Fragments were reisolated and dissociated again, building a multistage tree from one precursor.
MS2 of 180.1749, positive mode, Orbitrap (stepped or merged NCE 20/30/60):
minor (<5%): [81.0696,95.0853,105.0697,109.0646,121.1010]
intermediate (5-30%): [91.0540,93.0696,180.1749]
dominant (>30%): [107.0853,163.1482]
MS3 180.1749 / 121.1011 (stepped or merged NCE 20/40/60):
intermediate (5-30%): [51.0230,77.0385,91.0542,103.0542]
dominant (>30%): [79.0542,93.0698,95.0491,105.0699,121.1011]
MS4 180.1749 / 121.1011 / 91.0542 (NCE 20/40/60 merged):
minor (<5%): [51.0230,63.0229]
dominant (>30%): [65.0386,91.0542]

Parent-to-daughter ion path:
C12H22N+, minus C3H9N gives C9H13+, minus C2H6 gives C7H7+
- Which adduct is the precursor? [M+H]+
- Which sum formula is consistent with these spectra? C12H21N
- Can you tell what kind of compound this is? Organonitrogen compounds / Amines
- Structure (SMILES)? NC12CC3CC(C)(CC(C)(C3)C1)C2
- Known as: Memantine
